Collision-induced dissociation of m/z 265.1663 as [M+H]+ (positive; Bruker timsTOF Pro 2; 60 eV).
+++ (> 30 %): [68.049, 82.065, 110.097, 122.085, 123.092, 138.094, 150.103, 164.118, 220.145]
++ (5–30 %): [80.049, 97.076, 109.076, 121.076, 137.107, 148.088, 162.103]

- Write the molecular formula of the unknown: C13H20N4O2
- Candidate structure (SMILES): Cc1nc(C)c(C)c(N2CCCC(O)(C(N)=O)C2)n1
